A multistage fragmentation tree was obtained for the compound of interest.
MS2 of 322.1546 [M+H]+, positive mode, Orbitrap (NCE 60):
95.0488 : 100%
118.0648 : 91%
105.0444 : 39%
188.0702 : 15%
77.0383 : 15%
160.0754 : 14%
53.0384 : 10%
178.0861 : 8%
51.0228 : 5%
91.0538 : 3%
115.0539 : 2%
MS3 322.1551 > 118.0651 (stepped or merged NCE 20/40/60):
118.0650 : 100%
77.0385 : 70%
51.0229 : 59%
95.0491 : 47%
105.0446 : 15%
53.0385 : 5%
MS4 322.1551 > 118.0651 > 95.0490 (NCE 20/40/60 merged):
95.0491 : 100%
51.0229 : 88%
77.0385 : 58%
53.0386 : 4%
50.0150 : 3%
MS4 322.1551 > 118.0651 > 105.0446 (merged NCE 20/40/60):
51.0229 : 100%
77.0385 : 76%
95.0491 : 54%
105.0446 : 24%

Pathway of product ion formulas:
C19H20N3O2+ -(C11H12N2O2)-> C8H8N+
FORMULA	C19H19N3O2
SMILES	CC(=NNC(=O)c1cccc(N2CCCC2=O)c1)c1ccccc1
